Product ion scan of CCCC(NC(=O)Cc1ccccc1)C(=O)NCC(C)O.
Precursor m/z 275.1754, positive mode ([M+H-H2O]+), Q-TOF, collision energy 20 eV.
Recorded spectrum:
high, >30%: 72.081 [C4H10N+], 157.134 [C8H17N2O+], 190.123 [C12H16NO+], 275.176 [C16H23N2O2+]
mid, 5-30%: 86.060 [C4H8NO+], 91.054 [C7H7+], 140.107 [C8H14NO+], 257.165 [C16H21N2O+]
CCS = 165.6
